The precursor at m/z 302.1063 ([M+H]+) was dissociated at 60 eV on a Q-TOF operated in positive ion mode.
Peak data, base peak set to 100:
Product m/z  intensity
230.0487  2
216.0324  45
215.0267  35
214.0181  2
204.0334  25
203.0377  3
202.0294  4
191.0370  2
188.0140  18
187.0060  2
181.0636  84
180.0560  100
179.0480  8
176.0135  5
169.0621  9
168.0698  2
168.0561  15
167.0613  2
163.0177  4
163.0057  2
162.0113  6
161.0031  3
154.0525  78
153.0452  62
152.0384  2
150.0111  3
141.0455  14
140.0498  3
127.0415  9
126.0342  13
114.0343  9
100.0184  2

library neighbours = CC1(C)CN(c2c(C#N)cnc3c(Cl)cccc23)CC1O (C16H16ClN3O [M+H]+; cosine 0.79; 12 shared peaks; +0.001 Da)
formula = C16H16ClN3O
precursor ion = C16H17ClN3O+
smiles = c1nc2c(Cl)cccc2c(N2CCC(O)C(C)C2)c1C#N
